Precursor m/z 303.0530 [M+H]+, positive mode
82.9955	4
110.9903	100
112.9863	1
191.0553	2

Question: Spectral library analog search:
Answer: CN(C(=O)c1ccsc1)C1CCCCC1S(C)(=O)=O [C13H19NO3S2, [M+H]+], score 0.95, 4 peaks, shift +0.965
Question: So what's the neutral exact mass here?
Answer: 302.0449
Question: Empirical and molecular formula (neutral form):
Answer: C11H9F3N4OS
Question: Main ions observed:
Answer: 110.9903 C5H3OS+, 82.9955 C4H3S+
Question: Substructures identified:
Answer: amide; thiophene; trifluoromethyl
Question: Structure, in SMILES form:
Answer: O=C(c1cccs1)N1CCn2c(nnc2C(F)(F)F)C1
Question: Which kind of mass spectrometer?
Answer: Bruker timsTOF Pro 2
Question: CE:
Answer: 40 eV
Question: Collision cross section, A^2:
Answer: 160.0
